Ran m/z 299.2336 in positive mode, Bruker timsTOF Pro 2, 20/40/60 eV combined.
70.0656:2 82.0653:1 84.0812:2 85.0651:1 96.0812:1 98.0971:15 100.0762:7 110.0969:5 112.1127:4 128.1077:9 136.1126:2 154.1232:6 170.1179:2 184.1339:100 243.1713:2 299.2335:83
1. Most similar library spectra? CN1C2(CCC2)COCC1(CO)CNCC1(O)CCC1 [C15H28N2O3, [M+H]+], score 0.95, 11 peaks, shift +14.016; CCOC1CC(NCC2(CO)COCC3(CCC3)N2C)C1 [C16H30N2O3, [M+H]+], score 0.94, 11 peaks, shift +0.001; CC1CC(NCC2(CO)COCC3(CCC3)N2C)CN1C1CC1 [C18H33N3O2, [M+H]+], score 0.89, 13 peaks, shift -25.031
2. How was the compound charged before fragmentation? [M+H]+
3. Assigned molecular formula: C16H30N2O3
4. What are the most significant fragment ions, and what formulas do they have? 184.1339 C10H18NO2+; 154.1232 C9H16NO+; 128.1077 C7H14NO+; 100.0762 C5H10NO+; 98.0971 C6H12N+
5. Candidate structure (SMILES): CN1C2(CCC2)COCC1(CO)CNC1COC(C)(C)C1
